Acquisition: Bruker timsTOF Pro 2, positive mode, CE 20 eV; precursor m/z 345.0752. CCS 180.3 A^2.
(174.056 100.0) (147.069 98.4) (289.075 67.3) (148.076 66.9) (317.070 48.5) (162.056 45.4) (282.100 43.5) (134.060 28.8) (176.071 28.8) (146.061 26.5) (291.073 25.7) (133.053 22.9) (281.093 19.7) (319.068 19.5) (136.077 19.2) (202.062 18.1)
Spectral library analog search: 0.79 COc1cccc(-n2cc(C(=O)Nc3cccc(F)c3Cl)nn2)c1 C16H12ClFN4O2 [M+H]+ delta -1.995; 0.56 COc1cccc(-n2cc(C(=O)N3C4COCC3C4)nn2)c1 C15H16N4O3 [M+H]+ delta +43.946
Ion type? [M+H]+
What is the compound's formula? C16H13ClN4O3
What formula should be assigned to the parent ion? C16H14ClN4O3+
Main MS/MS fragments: 202.062 C10H8N3O2+
What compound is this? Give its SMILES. n1nn(-c2cccc(OC)c2)cc1C(=O)Nc1cccc(Cl)c1O
Annotated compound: N-(3-chloro-2-hydroxyphenyl)-1-(3-methoxyphenyl)-1H-1,2,3-triazole-4-carboxamide
